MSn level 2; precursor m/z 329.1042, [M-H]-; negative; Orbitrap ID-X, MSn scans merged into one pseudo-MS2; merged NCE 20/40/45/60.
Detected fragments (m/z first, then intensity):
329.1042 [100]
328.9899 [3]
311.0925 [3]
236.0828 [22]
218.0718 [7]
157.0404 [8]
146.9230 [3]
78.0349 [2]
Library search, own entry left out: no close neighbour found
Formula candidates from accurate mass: C19H14N4O2 (-0.6 ppm), C16H20F2O3S (+4.1 ppm), C13H25Cl2FN2S (+4.6 ppm); 35 CHNOPSFCl formulas within 5 ppm
Suggest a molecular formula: C19H14N4O2
Peak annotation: 236.0828 C14H10N3O-
What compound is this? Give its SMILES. Cc1cc(-c2nc3ncccc3o2)ccc1NC(=O)c1cccnc1
